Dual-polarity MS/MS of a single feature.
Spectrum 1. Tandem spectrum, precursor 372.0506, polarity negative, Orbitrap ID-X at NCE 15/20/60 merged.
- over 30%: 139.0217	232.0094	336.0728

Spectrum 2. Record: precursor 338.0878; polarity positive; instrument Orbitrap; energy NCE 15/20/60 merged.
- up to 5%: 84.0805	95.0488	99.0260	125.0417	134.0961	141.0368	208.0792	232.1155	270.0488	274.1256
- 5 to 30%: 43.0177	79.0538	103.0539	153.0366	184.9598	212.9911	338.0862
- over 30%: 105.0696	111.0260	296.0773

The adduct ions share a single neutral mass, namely 337.0812 from 372.0506 as [M+Cl]-, 337.0805 from 338.0878 as [M+H]+.
FORMULA	C16H19NO3S2
FRAGMENTS	from the [M+H]+ precursor, 296.0773 C14H18NO2S2+, 153.0366 C8H9OS+, 111.0260 C6H7S+, 105.0696 C8H9+, 79.0538 C6H7+
SMILES	CC(=O)c1ccc(CCNS(=O)(=O)CCc2ccccc2)s1
